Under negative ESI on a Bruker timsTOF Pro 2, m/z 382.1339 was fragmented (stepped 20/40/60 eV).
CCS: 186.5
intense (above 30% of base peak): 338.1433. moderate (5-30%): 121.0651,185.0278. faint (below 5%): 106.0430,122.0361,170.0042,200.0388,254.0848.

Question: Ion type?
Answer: [M-H]-
Question: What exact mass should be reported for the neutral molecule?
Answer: 383.1403
Question: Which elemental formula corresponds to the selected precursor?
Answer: C18H24NO6S-
Question: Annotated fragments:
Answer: 338.1433 C17H24NO4S-; 185.0278 C8H9O3S-; 121.0651 C8H9O-
Question: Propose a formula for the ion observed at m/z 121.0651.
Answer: C8H9O-
Question: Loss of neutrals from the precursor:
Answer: CO2 (carbon dioxide) to 338.1433
Question: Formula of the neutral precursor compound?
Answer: C18H25NO6S
Question: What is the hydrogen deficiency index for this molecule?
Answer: 7
Question: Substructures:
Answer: carboxylic acid; methoxy; sulfonamide; benzene ring
Question: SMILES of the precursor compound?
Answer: COc1ccc(S(=O)(=O)NC2C3CCCOC3C2(C)C)c(CC(=O)O)c1
